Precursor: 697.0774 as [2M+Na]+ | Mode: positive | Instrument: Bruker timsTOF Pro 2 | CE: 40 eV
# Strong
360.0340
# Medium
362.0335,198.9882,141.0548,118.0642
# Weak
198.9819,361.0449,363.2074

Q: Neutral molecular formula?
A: C15H15NO4S2
Q: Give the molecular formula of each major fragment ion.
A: 360.0340 C15H15NNaO4S2+, 198.9882 C8H7O2S2+, 118.0642 C8H8N+
Q: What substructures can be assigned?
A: carboxylic acid, aniline nitrogen, sulfonamide, benzene ring, thiophene
Q: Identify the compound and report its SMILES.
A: Cc1cc(S(=O)(=O)N2c3ccccc3CC2C(=O)O)sc1C
